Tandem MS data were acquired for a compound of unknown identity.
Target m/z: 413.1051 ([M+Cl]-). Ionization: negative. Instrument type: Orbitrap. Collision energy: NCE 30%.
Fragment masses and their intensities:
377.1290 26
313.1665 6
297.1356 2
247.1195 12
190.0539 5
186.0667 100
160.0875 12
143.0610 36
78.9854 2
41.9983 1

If [M+Cl]- is correct, the neutral compound is 413.1051 - 34.9694 = 378.1357 Da.
Candidate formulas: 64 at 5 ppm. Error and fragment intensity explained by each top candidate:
C18H15FN8O +1.1 ppm, 95%
C17H22N4O4S -1.3 ppm, 100%
C15H16F2N8O2 -1.9 ppm, 96%
C16H20FN6O2P -3.3 ppm, 96%
The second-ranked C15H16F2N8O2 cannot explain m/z 313.1665, whereas C17H22N4O4S assigns it as C17H21N4O2-.
Formula C17H22N4O4S matches the most product ion signal (-1.3 ppm, 9 rings plus double bonds).
Assigned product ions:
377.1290 C17H21N4O4S-, loss of hydrogen chloride (ClH)
313.1665 C17H21N4O2-, loss of ClHO2S
247.1195 C12H15N4O2-, loss of C5H7ClO2S
190.0539 C7H12NO3S-, loss of C10H10ClN3O
186.0667 C10H8N3O-, loss of C7H14ClNO3S
160.0875 C9H10N3-, loss of C8H12ClNO4S
Cleaved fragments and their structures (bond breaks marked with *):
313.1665 *CCC1(C*)CN(C(=O)NC(C)c2nc3ccccc3[nH]2)CCO1
247.1195 *OCCN(*)C(=O)NC(C)c1nc2ccccc2[nH]1
190.0539 *N1CCOC2(CCS(=O)(=O)C2)C1
186.0667 *C(=O)NC(C)c1nc2ccccc2[nH]1
Everything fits CC(NC(=O)N1CCOC2(CCS(=O)(=O)C2)C1)c1nc2ccccc2[nH]1, a C17H22N4O4S molecule.
